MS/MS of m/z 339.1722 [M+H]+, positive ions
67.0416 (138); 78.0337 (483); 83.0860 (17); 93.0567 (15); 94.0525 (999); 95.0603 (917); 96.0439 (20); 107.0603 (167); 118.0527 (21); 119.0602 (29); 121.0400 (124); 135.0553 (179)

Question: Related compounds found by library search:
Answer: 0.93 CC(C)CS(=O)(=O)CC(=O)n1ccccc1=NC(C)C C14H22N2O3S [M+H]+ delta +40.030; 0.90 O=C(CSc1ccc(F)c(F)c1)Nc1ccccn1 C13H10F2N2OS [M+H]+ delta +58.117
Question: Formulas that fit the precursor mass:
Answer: C15H25F3N2OS (+2.8 ppm), C17H26N2O3S (-4.4 ppm), C17H24ClFN4 (-7.2 ppm); 45 CHNOPSFCl formulas within 10 ppm
Question: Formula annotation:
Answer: C17H26N2O3S
Question: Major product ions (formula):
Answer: 95.0603 C5H7N2+, 94.0525 C5H6N2+, 78.0337 C5H4N+
Question: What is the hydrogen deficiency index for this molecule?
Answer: 6
Question: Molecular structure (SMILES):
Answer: O=S(=O)(CC(=O)n1ccccc1=NC1CCCCC1)CC(C)C
Question: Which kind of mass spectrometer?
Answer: Bruker timsTOF Pro 2
Question: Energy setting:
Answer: 60 eV
Question: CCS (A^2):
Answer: 180.7
